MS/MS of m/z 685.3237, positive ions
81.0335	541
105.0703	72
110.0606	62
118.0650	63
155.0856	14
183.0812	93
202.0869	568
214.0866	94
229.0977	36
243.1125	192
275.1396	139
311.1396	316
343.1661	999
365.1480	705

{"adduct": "[2M+H]+", "neutral_mass": "342.1580", "formula": "C19H22N2O4", "fragments": "343.1661 C19H23N2O4+, 202.0869 C12H12NO2+, 81.0335 C5H5O+", "smiles": "COCc1ccccc1CNC(=O)C1CC(=O)N(Cc2ccco2)C1", "name": "1-[(furan-2-yl)methyl]-N-{[2-(methoxymethyl)phenyl]methyl}-5-oxopyrrolidine-3-carboxamide", "instrument": "Bruker timsTOF Pro 2", "collision_energy": "20/40/60 eV combined", "ccs": "258.2"}
